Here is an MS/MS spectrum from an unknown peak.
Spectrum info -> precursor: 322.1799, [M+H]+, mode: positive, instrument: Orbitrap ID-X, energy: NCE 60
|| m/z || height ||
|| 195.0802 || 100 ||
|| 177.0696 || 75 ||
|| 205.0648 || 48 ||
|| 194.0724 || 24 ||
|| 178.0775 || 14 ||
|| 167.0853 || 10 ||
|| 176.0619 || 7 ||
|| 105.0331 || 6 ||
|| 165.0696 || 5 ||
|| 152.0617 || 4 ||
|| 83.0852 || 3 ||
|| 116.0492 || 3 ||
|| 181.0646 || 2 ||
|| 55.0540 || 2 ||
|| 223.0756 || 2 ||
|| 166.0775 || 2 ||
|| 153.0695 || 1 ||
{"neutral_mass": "321.1729", "formula": "C21H23NO2", "smiles": "O=C1c2ccccc2C(O)(Cc2ccccc2)N1C1CCCCC1"}
